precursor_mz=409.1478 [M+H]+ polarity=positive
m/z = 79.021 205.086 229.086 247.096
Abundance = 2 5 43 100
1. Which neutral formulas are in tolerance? C16H23ClF6N2O (+0.5 ppm), C24H24O4S (+2.4 ppm), C20H24O9 (-3.7 ppm), C19H25ClN4O2S (+4.5 ppm), C11H21ClN10O5 (+5.0 ppm); 90 CHNOPSFCl formulas within 5 ppm
2. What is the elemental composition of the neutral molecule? C20H24O9
3. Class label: Organic oxygen compounds / Organooxygen compounds
4. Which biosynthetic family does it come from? Polyketides; Naphthalenes; Naphthalenes and derivatives
5. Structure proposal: COc1cc(OC2OC(CO)C(O)C(O)C2O)cc2cc(C)c(C(C)=O)c(O)c12
6. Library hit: Tinnevellin glucoside
7. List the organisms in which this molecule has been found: Senna alexandrina
8. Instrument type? Orbitrap ID-X
9. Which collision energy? NCE 30%
